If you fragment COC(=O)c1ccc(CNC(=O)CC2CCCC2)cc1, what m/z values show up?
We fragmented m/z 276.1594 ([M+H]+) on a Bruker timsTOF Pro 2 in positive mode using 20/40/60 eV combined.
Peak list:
strong (>30%): 276.160 149.060 121.065
medium (5-30%): 244.133 118.042 91.054 90.047 78.046 77.039
weak (<5%): 111.081 106.042 89.039 83.086
